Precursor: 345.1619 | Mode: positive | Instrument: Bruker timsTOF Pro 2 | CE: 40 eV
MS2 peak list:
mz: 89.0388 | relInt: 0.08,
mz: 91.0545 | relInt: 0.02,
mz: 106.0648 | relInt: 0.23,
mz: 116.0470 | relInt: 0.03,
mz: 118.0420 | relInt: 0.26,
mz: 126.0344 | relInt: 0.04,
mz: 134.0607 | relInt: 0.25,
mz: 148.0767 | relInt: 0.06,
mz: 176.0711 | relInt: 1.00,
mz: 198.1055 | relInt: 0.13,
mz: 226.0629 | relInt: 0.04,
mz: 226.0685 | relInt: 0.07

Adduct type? [M+H]+
Formula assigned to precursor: C19H22FN2O3+
Annotate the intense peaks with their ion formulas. 176.0711 C10H10NO2+; 106.0648 C7H8N+; 89.0388 C7H5+
Neutral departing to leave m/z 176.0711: C9H12FNO
Diagnostic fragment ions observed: 91.0545 = benzyl/tropylium
Neutral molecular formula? C19H21FN2O3
Elucidated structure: CC(=O)NCc1ccc(C(=O)Nc2cc(F)ccc2OC(C)C)cc1
